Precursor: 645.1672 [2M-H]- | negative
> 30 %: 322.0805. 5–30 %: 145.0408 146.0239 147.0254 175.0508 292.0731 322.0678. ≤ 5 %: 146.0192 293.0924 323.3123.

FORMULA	C15H12F3N3O2
SMILES	O=C(Nc1cnc2c(c1)COCC2)c1ccc(C(F)(F)F)nc1
INSTRUMENT	Bruker timsTOF Pro 2
COLLISION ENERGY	60 eV
CCS	246.4
